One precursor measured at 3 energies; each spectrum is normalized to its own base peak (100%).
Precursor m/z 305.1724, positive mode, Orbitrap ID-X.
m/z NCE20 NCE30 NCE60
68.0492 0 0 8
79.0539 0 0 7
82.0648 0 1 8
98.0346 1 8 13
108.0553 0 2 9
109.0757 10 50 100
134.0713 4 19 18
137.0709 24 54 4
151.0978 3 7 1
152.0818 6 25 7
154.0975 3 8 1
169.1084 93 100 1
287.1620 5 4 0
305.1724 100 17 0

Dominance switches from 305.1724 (C14H21N6O2+) to 109.0757 (C6H9N2+) across the collision energy range.
Adduct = [M+H]+
Fragments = 169.1084 C7H13N4O+; 152.0818 C7H10N3O+; 137.0709 C7H9N2O+; 134.0713 C7H8N3+; 109.0757 C6H9N2+; 98.0346 C3H4N3O+
Formula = C14H20N6O2
Smiles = Cc1cc(C)n(CC(=O)NCC2CCC(c3ncn[nH]3)O2)n1
